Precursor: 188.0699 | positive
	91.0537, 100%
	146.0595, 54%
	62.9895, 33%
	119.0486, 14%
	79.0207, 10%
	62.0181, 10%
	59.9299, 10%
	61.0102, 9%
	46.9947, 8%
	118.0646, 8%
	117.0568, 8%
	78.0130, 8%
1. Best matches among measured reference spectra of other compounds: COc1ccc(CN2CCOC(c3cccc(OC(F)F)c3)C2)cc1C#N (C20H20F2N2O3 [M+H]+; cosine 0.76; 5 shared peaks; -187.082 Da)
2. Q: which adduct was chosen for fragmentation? [M+H-H2O]+
3. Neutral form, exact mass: 205.0739
4. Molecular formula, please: C11H11NO3
5. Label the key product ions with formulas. 146.0595 C9H8NO+, 119.0486 C8H7O+, 118.0646 C8H8N+, 117.0568 C8H7N+, 91.0537 C7H7+
6. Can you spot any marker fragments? 91.0537 = benzyl/tropylium
7. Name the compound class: Isoindoles and derivatives
8. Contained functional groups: carboxylic acid; lactam; benzene ring
9. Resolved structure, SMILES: O=C(O)CCN1Cc2ccccc2C1=O
10. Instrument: Orbitrap ID-X
11. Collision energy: NCE 60
